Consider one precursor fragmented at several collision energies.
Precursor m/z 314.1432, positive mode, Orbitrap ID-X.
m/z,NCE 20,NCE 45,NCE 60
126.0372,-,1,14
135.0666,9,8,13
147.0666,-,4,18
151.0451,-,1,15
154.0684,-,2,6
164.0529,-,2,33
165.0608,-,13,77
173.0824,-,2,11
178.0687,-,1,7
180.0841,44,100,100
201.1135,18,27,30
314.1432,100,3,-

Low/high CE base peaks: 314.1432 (C16H20N5S+) / 180.0841 (C10H14NS+).
Adduct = [M+H]+
Fragments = 201.1135 C11H13N4+, 180.0841 C10H14NS+, 173.0824 C9H9N4+, 165.0608 C9H11NS+, 164.0529 C9H10NS+, 151.0451 C8H9NS+, 147.0666 C7H7N4+, 135.0666 C6H7N4+
Formula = C16H19N5S
Smiles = CCc1csc(C2CCCN(c3ncnc4[nH]ccc34)C2)n1
